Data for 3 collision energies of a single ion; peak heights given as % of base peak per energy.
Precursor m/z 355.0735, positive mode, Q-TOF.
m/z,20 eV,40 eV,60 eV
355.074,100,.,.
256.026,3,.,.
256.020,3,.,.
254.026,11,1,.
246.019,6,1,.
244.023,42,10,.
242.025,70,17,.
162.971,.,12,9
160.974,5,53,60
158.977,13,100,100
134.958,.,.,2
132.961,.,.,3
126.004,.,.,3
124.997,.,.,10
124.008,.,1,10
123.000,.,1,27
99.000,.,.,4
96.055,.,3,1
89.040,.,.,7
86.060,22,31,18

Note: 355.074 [C15H17Cl2N4O2+] is the top peak at low CE, replaced by 158.977 [C7H5Cl2+] once the energy is high.
Question: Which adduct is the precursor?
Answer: [M+H]+
Question: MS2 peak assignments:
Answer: 254.026 C11H10Cl2N3+, 242.025 C10H10Cl2N3+, 158.977 C7H5Cl2+, 123.000 C7H4Cl+, 86.060 C4H8NO+
Question: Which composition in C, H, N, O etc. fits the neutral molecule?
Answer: C15H16Cl2N4O2
Question: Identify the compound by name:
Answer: N-{1-[(2,3-dichlorophenyl)methyl]-1H-pyrazol-5-yl}morpholine-2-carboxamide
Question: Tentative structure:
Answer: O=C(Nc1ccnn1Cc1cccc(Cl)c1Cl)C1CNCCO1
